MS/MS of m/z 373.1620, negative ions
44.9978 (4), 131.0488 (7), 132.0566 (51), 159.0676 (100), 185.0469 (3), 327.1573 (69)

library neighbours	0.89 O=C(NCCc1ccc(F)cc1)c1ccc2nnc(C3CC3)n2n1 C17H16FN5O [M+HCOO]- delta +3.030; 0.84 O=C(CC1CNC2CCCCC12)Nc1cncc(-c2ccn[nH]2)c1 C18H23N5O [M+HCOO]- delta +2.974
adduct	[M+HCOO]-
candidate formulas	C14H30FO3PS (+0.2 ppm), C11H20F4N6O (+1.0 ppm), C16H20N6O2 (-3.0 ppm), C10H25ClN6O4 (+3.7 ppm), C16H22F6 (+3.7 ppm); 23 CHNOPSFCl formulas within 5 ppm
formula	C16H20N6O2
neutral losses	CH2O2 (formic acid from the adduct) to 327.1573
smiles	C(CC1CC(=O)N(C)C1)NC(=O)Nc1cnn(-c2ccncc2)c1
instrument	Orbitrap ID-X, MSn scans merged into one pseudo-MS2
collision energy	merged NCE 15/20/40/60
